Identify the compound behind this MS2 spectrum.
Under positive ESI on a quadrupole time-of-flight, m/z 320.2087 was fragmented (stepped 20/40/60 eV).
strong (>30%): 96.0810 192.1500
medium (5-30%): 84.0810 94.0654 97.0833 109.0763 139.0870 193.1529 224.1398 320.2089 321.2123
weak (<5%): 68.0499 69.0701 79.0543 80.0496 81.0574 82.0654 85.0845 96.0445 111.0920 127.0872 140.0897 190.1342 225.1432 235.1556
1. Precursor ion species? [M+H]+
2. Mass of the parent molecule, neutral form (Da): 319.2008
3. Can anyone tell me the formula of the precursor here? C16H26N5O2+
4. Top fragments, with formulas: 224.1398 C11H18N3O2+, 192.1500 C11H18N3+, 109.0763 C6H9N2+, 96.0810 C6H10N+, 84.0810 C5H10N+
5. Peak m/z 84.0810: C5H10N+
6. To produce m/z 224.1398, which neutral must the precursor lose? C5H8N2
7. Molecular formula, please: C16H25N5O2
8. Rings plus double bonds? 7
9. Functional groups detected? methoxy; tertiary amine; pyrrolidine; pyrazole
10. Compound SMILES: c1c(C)nn(CC2CCCN2Cc2nc(CCOC)no2)c1C
